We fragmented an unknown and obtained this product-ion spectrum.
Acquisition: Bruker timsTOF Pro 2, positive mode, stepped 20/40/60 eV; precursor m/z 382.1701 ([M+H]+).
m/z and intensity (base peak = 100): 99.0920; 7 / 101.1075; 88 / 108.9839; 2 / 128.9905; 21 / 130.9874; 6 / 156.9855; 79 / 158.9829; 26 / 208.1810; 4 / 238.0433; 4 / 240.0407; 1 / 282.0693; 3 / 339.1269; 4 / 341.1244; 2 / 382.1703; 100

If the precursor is [M+H]+, then M = 382.1701 - 1.0073 = 381.1628 Da.
Searched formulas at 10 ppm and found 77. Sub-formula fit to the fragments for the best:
C15H26F2N3O4P -0.2 ppm, 92%
C19H25ClFN3O2 +2.3 ppm, 96%
C18H25FN3O3P +2.8 ppm, 96%
C12H27N7O3S2 +3.0 ppm, 76%
C14H26Cl2FN7 +4.6 ppm, 88%
Fragment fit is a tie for C19H25ClFN3O2 and C18H25FN3O3P. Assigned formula C19H25ClFN3O2 (+2.3 ppm, RDBE 8).
Main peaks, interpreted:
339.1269 C17H21ClFN2O2+, loss of C2H5N
156.9855 C7H3ClFO+, loss of C12H23N3O
128.9905 C6H3ClF+, loss of C13H23N3O2
101.1075 C5H13N2+, loss of C14H13ClFNO2
99.0920 C5H11N2+, loss of C14H15ClFNO2
Cleaved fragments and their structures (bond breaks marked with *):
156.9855 *C(=O)c1ccc(F)c(Cl)c1
128.9905 *c1ccc(F)c(Cl)c1
101.1075 *N1CCN(C)CC1
99.0920 *N1CCN(C)CC1
Identified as CN1CCN(C(=O)CC2CCN(C(=O)c3ccc(F)c(Cl)c3)CC2)CC1 (molecular formula C19H25ClFN3O2).
